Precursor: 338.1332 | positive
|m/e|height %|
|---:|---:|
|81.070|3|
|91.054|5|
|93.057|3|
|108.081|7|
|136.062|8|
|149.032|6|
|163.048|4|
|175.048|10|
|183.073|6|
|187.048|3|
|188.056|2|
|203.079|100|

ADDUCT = [M+H]+
CANDIDATE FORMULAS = C14H14F3N7 (-1.1 ppm), C9H20FN9S2 (-2.3 ppm), C12H23ClF3NO4 (-2.5 ppm), C11H15N9O4 (+3.6 ppm), C9H23ClF2N5O2P (+3.9 ppm); 29 CHNOPSFCl formulas within 5 ppm
FORMULA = C14H14F3N7
DIAGNOSTIC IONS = 136.062 = protonated adenine
SMILES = FC(F)(F)c1nc(CNc2ncnc3nc[nH]c23)c2n1CCCC2
INSTRUMENT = Orbitrap ID-X
COLLISION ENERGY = 60% (normalized)
